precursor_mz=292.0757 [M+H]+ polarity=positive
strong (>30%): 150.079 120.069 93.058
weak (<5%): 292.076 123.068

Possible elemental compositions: C21H9NO (0.0 ppm), C8H16F2NO6P (+0.3 ppm), C13H13N3O3S (+2.3 ppm), C13H13F4NS (-7.1 ppm), C6H13F3N5O3P (-8.2 ppm); 49 CHNOPSFCl formulas within 10 ppm. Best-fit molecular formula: C13H13N3O3S. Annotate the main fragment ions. 150.079 C8H10N2O+, 120.069 C7H8N2+, 93.058 C6H7N+. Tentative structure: O=S(=O)(Nc1cnc2c(c1)COCC2)c1cccnc1. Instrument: Bruker timsTOF Pro 2. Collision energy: 40 eV. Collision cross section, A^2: 166.5.
